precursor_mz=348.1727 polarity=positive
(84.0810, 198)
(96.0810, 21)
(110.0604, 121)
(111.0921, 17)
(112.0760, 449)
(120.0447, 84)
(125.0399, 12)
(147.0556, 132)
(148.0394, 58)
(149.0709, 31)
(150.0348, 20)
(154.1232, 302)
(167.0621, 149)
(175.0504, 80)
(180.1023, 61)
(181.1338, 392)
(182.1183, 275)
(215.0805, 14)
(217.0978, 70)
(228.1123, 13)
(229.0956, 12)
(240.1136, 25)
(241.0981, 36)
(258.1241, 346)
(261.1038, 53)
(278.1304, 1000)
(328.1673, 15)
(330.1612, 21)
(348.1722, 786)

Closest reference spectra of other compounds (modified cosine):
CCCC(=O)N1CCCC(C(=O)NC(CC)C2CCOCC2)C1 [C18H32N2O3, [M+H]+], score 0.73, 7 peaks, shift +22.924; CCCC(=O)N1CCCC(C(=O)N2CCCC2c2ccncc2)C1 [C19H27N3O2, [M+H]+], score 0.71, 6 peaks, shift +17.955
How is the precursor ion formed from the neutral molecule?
[M+H]+
Formula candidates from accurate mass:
C13H25F4N3OS (-0.1 ppm), C11H22FN9OS (+0.6 ppm), C18H22FN3O3 (+2.6 ppm), C12H24F3N3O5 (-4.0 ppm); 52 CHNOPSFCl formulas within 10 ppm
What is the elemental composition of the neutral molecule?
C18H22FN3O3
Assign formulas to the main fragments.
278.1304 C14H17FN3O2+, 258.1241 C14H16N3O2+, 154.1232 C9H16NO+, 112.0760 C6H10NO+, 84.0810 C5H10N+
Unsaturation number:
9
Annotated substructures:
amide; benzene ring; piperidine; aryl fluoride
Deduced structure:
C(CC)C(=O)N1CCCC(c2nc(COc3ccccc3F)no2)C1
Q: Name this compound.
1-(3-{3-[(2-fluorophenoxy)methyl]-1,2,4-oxadiazol-5-yl}piperidin-1-yl)butan-1-one
Instrument:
Bruker timsTOF Pro 2
Energy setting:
20 eV
Collision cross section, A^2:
175.3
